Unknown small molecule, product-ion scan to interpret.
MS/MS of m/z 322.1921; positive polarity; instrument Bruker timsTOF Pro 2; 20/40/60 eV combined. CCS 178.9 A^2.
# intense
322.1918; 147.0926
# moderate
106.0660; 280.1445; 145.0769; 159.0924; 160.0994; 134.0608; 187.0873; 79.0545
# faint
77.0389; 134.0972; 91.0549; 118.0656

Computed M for [M+H-H2O]+: 322.1921 + 17.0033 = 339.1954
Q: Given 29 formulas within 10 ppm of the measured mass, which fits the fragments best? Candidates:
C17H26FN3O3 -1.3 ppm, 84%
C20H25N3O2 +2.1 ppm, 100%
C13H22FN9O +6.6 ppm, 91%
Assigning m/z 134.0608 as C8H8NO+ works for C20H25N3O2; the same peak has no subformula in C13H22FN9O.
Final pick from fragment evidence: C20H25N3O2, at +2.1 ppm, RDBE 10.
Can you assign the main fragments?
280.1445 C17H18N3O+, loss of propene (C3H6)
187.0873 C11H11N2O+, loss of C9H13N
160.0994 C10H12N2+, loss of C10H12NO
159.0924 C10H11N2+, loss of C10H13NO
147.0926 C9H11N2+, loss of C11H13NO
145.0769 C9H9N2+, loss of C11H15NO
134.0608 C8H8NO+, loss of C12H16N2
106.0660 C7H8N+, loss of C13H16N2O
79.0545 C6H7+, loss of C14H17N3O
Taken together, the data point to CC(=O)Nc1ccc(C)cc1NCC(=O)N(c1ccccc1)C(C)C (C20H25N3O2).
